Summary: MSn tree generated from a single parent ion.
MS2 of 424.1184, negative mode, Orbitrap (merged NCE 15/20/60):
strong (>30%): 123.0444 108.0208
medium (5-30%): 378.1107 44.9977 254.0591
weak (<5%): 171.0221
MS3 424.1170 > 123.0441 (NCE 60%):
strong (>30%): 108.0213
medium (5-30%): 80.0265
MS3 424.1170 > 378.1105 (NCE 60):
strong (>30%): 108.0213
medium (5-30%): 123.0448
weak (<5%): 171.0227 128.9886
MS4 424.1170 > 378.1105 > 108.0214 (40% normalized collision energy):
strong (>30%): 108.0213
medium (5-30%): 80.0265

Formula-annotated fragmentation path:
C18H22N3O7S- -(CH2O2)-> C17H20N3O5S- -(C11H16N3O3S)-> C6H4O2-
Q: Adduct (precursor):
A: [M+HCOO]-
Q: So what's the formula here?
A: C17H21N3O5S
Q: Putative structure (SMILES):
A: COc1ccccc1OCCNS(=O)(=O)c1cc2n(c1)CCCNC2=O
